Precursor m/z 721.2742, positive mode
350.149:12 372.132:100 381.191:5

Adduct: [2M+Na]+
Formula: C20H19N3O3
Instrument: Bruker timsTOF Pro 2
Collision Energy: 20 eV
Ccs: 271.9
